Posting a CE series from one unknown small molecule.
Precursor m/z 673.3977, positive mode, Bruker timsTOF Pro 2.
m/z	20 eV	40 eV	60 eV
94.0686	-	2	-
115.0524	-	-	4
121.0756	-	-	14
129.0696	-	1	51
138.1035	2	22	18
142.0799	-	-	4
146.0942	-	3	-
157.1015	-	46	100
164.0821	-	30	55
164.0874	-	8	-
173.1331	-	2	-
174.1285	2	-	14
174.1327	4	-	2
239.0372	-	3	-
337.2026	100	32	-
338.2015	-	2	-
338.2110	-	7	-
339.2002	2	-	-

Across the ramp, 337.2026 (C20H25N4O+) is the base peak at the low end and 157.1015 (C12H13+) at the high end.
Question: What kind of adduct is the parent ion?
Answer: [2M+H]+
Question: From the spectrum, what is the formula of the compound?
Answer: C20H24N4O
Question: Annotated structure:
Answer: O=C(NCC1CC12CCc1ccccc12)NC1CCc2[nH]ncc2C1
